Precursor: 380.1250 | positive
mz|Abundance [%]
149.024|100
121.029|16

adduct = [M+H]+
candidate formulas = C20H17N3O5 (+2.4 ppm), C14H25ClF3NO3S (-4.9 ppm), C15H15F2N7O3 (-7.2 ppm), C16H27FNO2PS2 (-7.3 ppm), C10H27Cl2N7S2 (+8.1 ppm); 124 CHNOPSFCl formulas within 10 ppm
formula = C20H17N3O5
fragments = 149.024 C8H5O3+, 121.029 C7H5O2+
groups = amide, benzene ring, morpholine
smiles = O=C(c1ccc2c(c1)OCO2)N1CCOCC1c1nc(-c2ccccc2)no1
name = 4-(1,3-dioxaindane-5-carbonyl)-3-(3-phenyl-1,2,4-oxadiazol-5-yl)morpholine
instrument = Bruker timsTOF Pro 2
collision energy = stepped 20/40/60 eV
ccs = 189.7
